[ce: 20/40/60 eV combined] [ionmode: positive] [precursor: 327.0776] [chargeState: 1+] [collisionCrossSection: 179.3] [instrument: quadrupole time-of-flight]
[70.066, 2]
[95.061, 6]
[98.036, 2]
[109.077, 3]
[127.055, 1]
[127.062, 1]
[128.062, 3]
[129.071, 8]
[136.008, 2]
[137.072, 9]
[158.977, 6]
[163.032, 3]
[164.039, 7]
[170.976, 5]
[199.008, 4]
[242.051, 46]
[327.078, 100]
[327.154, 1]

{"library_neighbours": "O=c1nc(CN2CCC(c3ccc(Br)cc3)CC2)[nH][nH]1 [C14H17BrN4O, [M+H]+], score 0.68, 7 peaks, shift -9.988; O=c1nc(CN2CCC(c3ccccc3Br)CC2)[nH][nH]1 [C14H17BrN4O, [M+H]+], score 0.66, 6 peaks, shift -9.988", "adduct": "[M+H]+", "formula": "C14H16Cl2N4O", "smiles": "O=c1nc(CN2CCC(c3ccc(Cl)cc3Cl)CC2)[nH][nH]1", "name": "5-{[4-(2,4-dichlorophenyl)piperidin-1-yl]methyl}-2,3-dihydro-1H-1,2,4-triazol-3-one"}
